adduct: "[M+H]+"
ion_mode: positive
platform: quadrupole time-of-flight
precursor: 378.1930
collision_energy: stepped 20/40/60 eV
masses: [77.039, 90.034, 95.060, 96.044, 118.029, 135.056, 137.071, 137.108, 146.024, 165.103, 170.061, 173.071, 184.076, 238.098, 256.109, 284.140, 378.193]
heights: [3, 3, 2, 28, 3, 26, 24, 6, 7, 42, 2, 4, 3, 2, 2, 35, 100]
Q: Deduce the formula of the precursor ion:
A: C21H24N5O2+
Q: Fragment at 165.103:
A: C9H13N2O+
Q: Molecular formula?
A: C21H23N5O2
Q: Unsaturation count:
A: 13
Q: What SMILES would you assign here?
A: c1(NC(=O)c2cc(C(C)C)nn2CC)cccc(C(=O)Nc2ccncc2)c1
